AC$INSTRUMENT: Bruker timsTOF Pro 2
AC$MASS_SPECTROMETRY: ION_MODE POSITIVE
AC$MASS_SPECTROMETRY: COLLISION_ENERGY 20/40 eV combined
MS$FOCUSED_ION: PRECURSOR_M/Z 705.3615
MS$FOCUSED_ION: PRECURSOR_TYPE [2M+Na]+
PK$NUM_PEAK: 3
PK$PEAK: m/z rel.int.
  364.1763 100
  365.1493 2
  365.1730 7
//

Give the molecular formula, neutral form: C18H23N5O2.
